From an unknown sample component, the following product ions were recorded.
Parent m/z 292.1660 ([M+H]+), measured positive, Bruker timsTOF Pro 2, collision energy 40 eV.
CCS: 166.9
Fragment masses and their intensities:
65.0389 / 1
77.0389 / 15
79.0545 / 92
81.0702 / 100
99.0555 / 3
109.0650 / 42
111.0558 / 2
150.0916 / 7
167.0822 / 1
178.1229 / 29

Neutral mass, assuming [M+H]+: 292.1660 - 1.0073 = 291.1587 Da.
Elemental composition C15H21N3O3 (+1.5 ppm, RDBE 7), picked from 14 formulas within 10 ppm.
Going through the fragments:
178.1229 C11H16NO+, loss of C4H6N2O2
150.0916 C9H12NO+, loss of C6H10N2O2
109.0650 C7H9O+, loss of C8H13N3O2
81.0702 C6H9+, loss of C9H13N3O3
79.0545 C6H7+, loss of C9H15N3O3
77.0389 C6H5+, loss of C9H17N3O3
Each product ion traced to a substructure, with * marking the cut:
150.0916 *CC(*)NC(=O)C(C)=C1CCC1
109.0650 *C(=O)C(C)=C1CCC1
81.0702 *C(C)=C1CCC1
79.0545 *C(C)=C1CCC1
So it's CC(C(=O)NC1COCC1Oc1cnn(C)c1)=C1CCC1, which fits C15H21N3O3.
Stereochemistry: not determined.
